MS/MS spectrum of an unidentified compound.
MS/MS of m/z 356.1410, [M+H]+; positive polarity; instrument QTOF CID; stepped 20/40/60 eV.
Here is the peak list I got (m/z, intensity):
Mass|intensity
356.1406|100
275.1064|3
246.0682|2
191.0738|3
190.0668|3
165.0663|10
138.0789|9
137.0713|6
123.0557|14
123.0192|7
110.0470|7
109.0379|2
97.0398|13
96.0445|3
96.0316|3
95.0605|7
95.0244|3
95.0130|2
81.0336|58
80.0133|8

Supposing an [M+H]+ ion, M works out to 356.1410 - 1.0073 = 355.1337 Da.
Searched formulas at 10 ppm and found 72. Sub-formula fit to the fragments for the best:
C19H18FN3O3 +1.4 ppm, 100%
C16H19F2N3O4 -1.8 ppm, 100%
C9H16F3N9O3 +2.5 ppm, 100%
C22H17N3O2 +4.6 ppm, 100%
C19H21N3O2S -4.9 ppm, 100%
Same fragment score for C19H18FN3O3 and C22H17N3O2; reported formula C19H18FN3O3 (error +1.4 ppm, RDBE 12).
Formulas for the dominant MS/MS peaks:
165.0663 C8H9N2O2+, loss of C11H10FNO
138.0789 C7H10N2O+, loss of C12H9FNO2
123.0557 C6H7N2O+, loss of C13H12FNO2
97.0398 C4H5N2O+, loss of C15H14FNO2
81.0336 C5H5O+, loss of C14H14FN3O2
Fragmentation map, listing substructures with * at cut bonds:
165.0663 *C(=O)c1ccc(=O)n(CCC)n1
138.0789 *c1ccc(=O)n(CCC)n1
123.0557 *CCn1nc(*)ccc1=O
97.0398 *c1ccc(=O)n(*)n1
We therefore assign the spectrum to CCCn1nc(C(=O)N(Cc2ccco2)c2ccccc2F)ccc1=O, a compound of formula C19H18FN3O3.
